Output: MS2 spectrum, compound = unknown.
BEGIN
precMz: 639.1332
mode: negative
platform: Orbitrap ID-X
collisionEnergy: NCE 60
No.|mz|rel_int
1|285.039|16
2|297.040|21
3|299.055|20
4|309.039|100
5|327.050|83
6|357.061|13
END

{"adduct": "[M+HCOO]-", "formula": "C30H26O13", "class": "Phenylpropanoids and polyketides / Flavonoids", "smiles": "O=C(C=Cc1ccc(O)cc1)OC1C(c2c(O)cc(O)c3c(=O)cc(-c4ccc(O)c(O)c4)oc23)OC(CO)C(O)C1O", "name": "Orientin-2''-O-p-trans-coumarate"}
